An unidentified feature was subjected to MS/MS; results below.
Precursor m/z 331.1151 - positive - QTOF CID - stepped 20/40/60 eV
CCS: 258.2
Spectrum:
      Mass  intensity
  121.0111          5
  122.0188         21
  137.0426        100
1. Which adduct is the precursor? [M+H]+
2. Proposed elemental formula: C14H22N2O3S2
3. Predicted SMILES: CSc1ccc(CNCCS(=O)(=O)N2CCOCC2)cc1
